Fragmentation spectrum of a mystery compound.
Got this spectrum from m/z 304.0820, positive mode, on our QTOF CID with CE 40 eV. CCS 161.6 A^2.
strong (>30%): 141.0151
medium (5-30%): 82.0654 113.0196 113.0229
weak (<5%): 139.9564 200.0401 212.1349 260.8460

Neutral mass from [M+H]+: 304.0820 - 1.0073 = 303.0747 Da.
formula_candidates=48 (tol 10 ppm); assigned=C13H15F2NO3S; error=+2.2 ppm; rdbe=6
Can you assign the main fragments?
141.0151 C7H3F2O+, loss of C6H13NO2S
113.0196 C6H3F2+, loss of C7H13NO3S
82.0654 C5H8N+, loss of C8H8F2O3S
Substructure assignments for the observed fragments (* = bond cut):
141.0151 *C(=O)c1cc(F)cc(F)c1
113.0196 *c1cc(F)cc(F)c1
Spectrum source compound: CC1C(C)S(=O)(=O)CCN1C(=O)c1cc(F)cc(F)c1, C13H15F2NO3S.
